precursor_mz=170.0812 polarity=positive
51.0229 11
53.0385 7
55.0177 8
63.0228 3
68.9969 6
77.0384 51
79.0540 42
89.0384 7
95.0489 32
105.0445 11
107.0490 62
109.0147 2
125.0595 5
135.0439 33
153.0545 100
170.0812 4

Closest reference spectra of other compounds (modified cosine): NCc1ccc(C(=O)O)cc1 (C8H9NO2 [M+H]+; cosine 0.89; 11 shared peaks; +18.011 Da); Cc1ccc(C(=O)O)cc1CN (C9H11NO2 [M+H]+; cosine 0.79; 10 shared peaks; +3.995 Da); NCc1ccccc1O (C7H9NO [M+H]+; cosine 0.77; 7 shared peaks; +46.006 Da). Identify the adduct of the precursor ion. [M+H]+. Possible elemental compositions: C8H11NO3 (+0.2 ppm), C6H13F2NS (+1.5 ppm). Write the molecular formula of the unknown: C8H11NO3. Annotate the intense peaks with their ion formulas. 153.0545 C8H9O3+, 135.0439 C8H7O2+, 107.0490 C7H7O+, 79.0540 C6H7+, 77.0384 C6H5+. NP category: Alkaloids > Tyrosine alkaloids > Phenylethylamines. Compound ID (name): 5-Hydroxydopamine. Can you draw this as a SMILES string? NCCc1cc(O)c(O)c(O)c1. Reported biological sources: Vachellia rigidula. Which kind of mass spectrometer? Orbitrap ID-X, MSn scans merged into one pseudo-MS2. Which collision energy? merged NCE 15/20/40/60.
